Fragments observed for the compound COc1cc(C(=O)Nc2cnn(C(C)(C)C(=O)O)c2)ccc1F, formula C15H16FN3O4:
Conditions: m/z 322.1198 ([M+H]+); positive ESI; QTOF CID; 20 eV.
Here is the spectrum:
large [> 30 %]: 236.084 [C11H11FN3O2+] 276.115 [C14H15FN3O2+] 322.121 [C15H17FN3O4+]
medium [5–30 %]: 153.035 [C8H6FO2+]
